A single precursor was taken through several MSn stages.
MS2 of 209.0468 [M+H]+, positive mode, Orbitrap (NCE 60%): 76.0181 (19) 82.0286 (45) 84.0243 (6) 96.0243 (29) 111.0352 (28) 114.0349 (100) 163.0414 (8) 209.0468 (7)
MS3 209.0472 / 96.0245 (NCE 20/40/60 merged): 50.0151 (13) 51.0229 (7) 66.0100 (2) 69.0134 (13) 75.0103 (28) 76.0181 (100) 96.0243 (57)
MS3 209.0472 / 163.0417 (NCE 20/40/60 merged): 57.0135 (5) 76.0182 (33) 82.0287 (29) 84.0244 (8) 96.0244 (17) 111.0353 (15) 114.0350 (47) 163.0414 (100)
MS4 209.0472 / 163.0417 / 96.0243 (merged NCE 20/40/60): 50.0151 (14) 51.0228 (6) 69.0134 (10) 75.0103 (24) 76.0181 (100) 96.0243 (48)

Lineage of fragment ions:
C8H6FN4O2+, minus C3H3N3O2 gives C5H3FN+
C8H6FN4O2+, minus CH2O2 gives C7H4FN4+, minus C2HN3 gives C5H3FN+
FORMULA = C8H5FN4O2
SMILES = O=C(O)c1ncn(-c2ncccc2F)n1
